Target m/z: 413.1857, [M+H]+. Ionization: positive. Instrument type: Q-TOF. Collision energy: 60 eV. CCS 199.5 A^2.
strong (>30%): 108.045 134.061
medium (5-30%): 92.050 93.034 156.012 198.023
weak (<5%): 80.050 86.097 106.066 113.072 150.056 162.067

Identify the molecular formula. C18H28N4O5S. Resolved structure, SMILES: CCN(CC)C(=O)CN(C)C(=O)CN(C)S(=O)(=O)c1ccc(NC(C)=O)cc1.
